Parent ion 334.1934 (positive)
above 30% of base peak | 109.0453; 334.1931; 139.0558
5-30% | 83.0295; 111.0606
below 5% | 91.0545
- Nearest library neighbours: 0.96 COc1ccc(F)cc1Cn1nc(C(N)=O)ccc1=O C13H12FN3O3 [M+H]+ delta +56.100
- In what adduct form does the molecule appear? [M+H]+
- Formula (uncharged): C18H24FN3O2
- Connectivity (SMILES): COc1ccc(F)cc1CN1CCC(c2ccnn2CCO)CC1
- MS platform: Bruker timsTOF Pro 2
- CE: 20/40/60 eV combined
- Collision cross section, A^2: 182.0
